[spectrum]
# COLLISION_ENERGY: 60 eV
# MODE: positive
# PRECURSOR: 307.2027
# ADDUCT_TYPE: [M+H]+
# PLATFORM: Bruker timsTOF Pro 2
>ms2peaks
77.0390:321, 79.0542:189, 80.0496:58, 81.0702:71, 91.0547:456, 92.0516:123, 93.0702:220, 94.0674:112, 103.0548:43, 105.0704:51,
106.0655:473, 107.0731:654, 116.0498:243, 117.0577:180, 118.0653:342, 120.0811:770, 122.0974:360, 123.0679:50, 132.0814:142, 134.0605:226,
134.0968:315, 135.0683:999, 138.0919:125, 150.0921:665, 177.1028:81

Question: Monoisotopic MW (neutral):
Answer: 306.1943
Question: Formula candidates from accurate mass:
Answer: C17H26N2O3 (+3.5 ppm), C11H27N6O2P (+6.9 ppm), C22H26O (-9.6 ppm); 15 CHNOPSFCl formulas within 10 ppm
Question: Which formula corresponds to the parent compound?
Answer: C17H26N2O3
Question: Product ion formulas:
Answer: 150.0921 C9H12NO+, 135.0683 C8H9NO+, 122.0974 C8H12N+, 120.0811 C8H10N+, 118.0653 C8H8N+, 107.0731 C7H9N+, 106.0655 C7H8N+, 91.0547 C7H7+
Question: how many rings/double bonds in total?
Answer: 6
Question: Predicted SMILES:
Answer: O=C(CC1(O)CCCCC1)NCc1c(C)cc(C)nc1OC
